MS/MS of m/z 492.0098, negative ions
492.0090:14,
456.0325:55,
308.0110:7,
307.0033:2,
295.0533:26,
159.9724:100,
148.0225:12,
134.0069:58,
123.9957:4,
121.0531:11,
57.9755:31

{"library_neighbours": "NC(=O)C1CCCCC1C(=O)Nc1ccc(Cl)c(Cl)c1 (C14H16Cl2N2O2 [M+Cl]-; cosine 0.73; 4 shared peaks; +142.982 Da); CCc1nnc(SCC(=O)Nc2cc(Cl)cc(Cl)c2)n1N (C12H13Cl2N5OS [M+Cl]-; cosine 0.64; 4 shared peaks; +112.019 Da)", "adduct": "[M+Cl]-", "formula": "C22H17Cl2N3O2S", "smiles": "c1(Cl)ccc(NC(=O)Nc2ccc(OCc3nc4ccccc4s3)cc2C)cc1Cl", "name": "diflapolin", "instrument": "Orbitrap ID-X, MSn scans merged into one pseudo-MS2", "collision_energy": "NCE 15/20/40/60 merged"}
